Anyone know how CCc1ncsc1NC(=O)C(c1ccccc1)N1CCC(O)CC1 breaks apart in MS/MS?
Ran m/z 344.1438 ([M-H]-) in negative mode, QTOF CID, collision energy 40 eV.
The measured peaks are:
BIG PEAKS | 111.002 [C4H3N2S-], 126.025 [C5H6N2S-], 344.145 [C18H22N3O2S-]
MID-SIZE PEAKS | 100.023 [C4H6NS-], 127.033 [C5H7N2S-], 260.086 [C13H14N3OS-]
SMALL PEAKS | 132.081 [C9H10N-], 244.067 [C13H12N2OS-]
